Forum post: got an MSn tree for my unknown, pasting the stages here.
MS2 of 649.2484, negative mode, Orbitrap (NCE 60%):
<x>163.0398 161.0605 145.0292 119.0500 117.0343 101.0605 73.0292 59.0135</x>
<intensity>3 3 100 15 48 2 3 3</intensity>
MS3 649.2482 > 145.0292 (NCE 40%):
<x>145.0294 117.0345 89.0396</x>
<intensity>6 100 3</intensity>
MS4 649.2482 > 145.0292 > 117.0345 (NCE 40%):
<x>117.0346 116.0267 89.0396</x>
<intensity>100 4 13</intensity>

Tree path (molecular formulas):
C32H41O14- -(C23H36O12)-> C9H5O2- -(CO)-> C8H5O-
1. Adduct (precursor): [M-H]-
2. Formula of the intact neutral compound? C32H42O14
3. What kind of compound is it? Terpene glycosides
4. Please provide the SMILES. CC(=O)OCC1(O)CCC2C(COC3OC(CO)C(O)C(O)C3OC(=O)C=Cc3ccc(O)cc3)=COC(OC(=O)CC(C)C)C21
